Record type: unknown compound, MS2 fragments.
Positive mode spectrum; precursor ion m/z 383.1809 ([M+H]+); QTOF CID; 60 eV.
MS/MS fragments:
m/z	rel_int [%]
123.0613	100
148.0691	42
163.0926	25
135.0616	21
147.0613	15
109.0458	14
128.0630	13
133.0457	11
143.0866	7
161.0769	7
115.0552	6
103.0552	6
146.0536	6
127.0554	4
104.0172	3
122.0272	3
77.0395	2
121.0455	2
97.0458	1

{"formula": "C19H27FN2O3S", "smiles": "Cc1cc(C(NC(=O)N2CCC(C)(C)S(=O)(=O)CC2)C2CC2)ccc1F", "name": "N-[cyclopropyl(4-fluoro-3-methylphenyl)methyl]-7,7-dimethyl-1,1-dioxo-1lambda6,4-thiazepane-4-carboxamide"}
